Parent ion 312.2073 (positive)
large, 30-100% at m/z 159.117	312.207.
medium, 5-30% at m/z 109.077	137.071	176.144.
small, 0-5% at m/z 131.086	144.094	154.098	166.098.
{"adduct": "[M+H]+", "candidate_formulas": "C19H25N3O (+0.8 ppm), C11H29N5O3S (+2.9 ppm), C9H26FN9S (-5.0 ppm), C12H30N3O4P (+8.5 ppm), C15H31ClFNO2 (-8.7 ppm); 16 CHNOPSFCl formulas within 10 ppm", "formula": "C19H25N3O", "precursor_ion": "C19H26N3O+", "smiles": "Cc1ccc2c(c1)CN(C(=O)C(C)c1cnn(C)c1)C(C)(C)C2", "instrument": "Bruker timsTOF Pro 2", "collision_energy": "20 eV", "ccs": "178.4"}
